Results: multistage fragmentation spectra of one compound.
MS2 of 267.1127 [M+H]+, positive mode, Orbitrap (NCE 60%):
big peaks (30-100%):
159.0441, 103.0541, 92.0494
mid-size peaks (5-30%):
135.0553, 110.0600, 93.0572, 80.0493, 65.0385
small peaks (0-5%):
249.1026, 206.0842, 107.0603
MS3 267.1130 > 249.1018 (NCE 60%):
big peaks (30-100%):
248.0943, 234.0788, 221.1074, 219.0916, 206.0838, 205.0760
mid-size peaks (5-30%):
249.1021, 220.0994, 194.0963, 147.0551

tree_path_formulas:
C16H15N2O2+ -(H2O)-> C16H13N2O+
{"formula": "C16H14N2O2", "smiles": "Cc1cccc2cc(C(=O)NCc3cccnc3)oc12"}
